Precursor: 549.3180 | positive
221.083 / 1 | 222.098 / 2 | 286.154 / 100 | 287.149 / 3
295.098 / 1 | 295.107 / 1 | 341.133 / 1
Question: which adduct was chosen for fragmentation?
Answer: [2M+Na]+
Question: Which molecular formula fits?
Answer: C14H21N3O2
Question: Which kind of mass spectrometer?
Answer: Bruker timsTOF Pro 2
Question: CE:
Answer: 20 eV
Question: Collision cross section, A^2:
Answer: 223.9
